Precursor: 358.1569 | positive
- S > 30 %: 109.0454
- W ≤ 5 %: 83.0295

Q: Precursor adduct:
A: [M+H]+
Q: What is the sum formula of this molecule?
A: C19H20FN3O3
Q: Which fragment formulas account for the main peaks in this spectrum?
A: 109.0454 C7H6F+
Q: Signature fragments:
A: 109.0454 = fluorobenzyl
Q: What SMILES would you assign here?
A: COc1ccc(OCc2noc(CN(C)Cc3ccc(F)cc3)n2)cc1
Q: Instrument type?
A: Bruker timsTOF Pro 2
Q: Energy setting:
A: 60 eV
Q: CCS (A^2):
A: 181.5
